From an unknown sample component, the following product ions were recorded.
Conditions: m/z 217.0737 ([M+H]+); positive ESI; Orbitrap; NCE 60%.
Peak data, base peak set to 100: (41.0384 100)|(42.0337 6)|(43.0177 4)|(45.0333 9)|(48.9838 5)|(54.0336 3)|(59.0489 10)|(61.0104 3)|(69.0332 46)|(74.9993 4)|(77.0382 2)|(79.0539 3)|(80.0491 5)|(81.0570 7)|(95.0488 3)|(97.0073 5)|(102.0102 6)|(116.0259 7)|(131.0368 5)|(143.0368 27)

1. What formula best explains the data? C9H13ClN2O2
2. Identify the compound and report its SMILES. Cc1nn(CC(C)C(=O)O)c(C)c1Cl
